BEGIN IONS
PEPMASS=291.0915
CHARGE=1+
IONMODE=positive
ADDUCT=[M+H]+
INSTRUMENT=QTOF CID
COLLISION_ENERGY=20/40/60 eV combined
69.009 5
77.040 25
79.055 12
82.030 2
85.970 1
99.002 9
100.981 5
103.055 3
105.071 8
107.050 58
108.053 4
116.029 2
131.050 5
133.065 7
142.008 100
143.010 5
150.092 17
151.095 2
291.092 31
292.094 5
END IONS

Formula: C13H14N4O2S
Fragments: 150.092 C9H12NO+, 142.008 C4H4N3OS+, 133.065 C9H9O+, 107.050 C7H7O+, 105.071 C8H9+, 99.002 C3H3N2S+, 79.055 C6H7+, 77.040 C6H5+
Groups: urea; benzene ring
Smiles: Cc1nnc(NC(=O)N2CC(Oc3ccccc3)C2)s1
